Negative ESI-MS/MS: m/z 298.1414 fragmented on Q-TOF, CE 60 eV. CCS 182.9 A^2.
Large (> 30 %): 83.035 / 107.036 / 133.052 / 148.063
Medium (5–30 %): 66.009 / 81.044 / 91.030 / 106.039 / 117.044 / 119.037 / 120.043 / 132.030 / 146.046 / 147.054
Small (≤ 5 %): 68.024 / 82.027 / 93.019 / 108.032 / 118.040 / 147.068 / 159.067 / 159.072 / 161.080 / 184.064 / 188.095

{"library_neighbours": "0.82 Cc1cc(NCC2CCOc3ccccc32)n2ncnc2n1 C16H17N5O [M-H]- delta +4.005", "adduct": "[M-H]-", "formula": "C14H17N7O", "precursor_ion": "C14H16N7O-", "rdbe": "10", "smiles": "Cc1cc(NC2CCOC2c2ccnn2C)n2ncnc2n1"}
